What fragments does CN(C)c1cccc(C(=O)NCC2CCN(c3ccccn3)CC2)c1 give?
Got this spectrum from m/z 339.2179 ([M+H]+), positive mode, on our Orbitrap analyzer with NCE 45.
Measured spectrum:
```
120.0806   26% "C8H10N+"
138.0913   9%
148.0755   100% "C9H10NO+"
175.1230   8% "C11H15N2+"
339.2177   3% "C20H27N4O+"
```
